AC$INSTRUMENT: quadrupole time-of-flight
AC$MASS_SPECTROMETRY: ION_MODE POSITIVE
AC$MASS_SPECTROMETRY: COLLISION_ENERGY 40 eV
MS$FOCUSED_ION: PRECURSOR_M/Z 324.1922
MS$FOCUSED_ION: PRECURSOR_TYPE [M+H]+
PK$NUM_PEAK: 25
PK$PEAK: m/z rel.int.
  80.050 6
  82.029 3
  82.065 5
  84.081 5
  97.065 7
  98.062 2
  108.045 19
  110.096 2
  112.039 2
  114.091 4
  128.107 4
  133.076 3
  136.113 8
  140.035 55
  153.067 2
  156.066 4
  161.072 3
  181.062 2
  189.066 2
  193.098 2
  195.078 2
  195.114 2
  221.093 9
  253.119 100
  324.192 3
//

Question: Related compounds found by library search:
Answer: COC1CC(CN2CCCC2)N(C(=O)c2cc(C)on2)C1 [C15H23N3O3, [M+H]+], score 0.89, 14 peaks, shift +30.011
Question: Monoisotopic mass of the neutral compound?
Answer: 323.1845
Question: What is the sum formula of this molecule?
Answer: C16H25N3O4
Question: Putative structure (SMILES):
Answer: COCc1cc(C(=O)N2CC(OC)CC2CN2CCCC2)no1
Question: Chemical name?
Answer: 3-[(2S,4S)-4-methoxy-2-[(pyrrolidin-1-yl)methyl]pyrrolidine-1-carbonyl]-5-(methoxymethyl)-1,2-oxazole
